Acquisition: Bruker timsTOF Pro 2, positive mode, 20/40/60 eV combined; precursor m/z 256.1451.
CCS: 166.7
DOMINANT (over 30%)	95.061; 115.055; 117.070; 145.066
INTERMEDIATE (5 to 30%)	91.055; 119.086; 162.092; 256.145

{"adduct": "[M+H]+", "formula": "C15H17N3O", "smiles": "CC(NC(=O)c1ccc2c(c1)CCC2)c1ncc[nH]1"}
